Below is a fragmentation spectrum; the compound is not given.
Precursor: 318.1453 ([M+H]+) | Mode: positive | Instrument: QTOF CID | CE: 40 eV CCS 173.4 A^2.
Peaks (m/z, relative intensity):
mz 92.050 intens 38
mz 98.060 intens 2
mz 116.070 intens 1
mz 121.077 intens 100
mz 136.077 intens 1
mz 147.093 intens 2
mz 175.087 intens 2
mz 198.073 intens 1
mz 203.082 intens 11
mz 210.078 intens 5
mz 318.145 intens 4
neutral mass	317.1376
precursor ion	C16H20N3O4+
fragments	210.078 C10H12NO4+, 203.082 C11H11N2O2+, 121.077 C7H9N2+, 92.050 C6H6N+
formula	C16H19N3O4
rdbe	9
groups	carboxylic acid; amide; lactam; pyridine; pyrrolidine
smiles	O=C(O)C1CCN(C(=O)C2CC(=O)N(Cc3ccccn3)C2)C1
name	1-{5-oxo-1-[(pyridin-2-yl)methyl]pyrrolidine-3-carbonyl}pyrrolidine-3-carboxylic acid
